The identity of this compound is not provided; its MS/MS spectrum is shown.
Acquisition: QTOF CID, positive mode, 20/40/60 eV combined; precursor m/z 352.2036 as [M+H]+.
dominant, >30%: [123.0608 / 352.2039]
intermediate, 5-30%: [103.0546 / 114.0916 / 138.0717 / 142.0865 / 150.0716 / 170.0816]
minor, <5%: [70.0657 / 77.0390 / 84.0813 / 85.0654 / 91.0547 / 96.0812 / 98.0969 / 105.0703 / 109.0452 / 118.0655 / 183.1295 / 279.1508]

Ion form [M+H]+; neutral M computed as 352.2036 - 1.0073 = 351.1963.
The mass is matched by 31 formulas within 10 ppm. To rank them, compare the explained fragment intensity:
C18H26FN3O3 +1.4 ppm, 100%
C12H27FN7O2P +4.4 ppm, 82%
C11H23F2N9O2 +5.8 ppm, 82%
C14H22FN9O +9.1 ppm, 79%
The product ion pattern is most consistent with C18H26FN3O3 (mass error +1.4 ppm, RDBE 7).
Annotated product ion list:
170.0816 C8H12NO3+, loss of C10H15FN2
142.0865 C7H12NO2+, loss of C11H15FN2O
138.0717 C8H9FN+, loss of C10H18N2O3
123.0608 C8H8F+, loss of C10H19N3O3
114.0916 C6H12NO+, loss of C12H15FN2O2
Conclusion: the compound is CN(C)Cc1cc(CNC(=O)CN2CCCCC(O)C2=O)ccc1F, formula C18H26FN3O3.
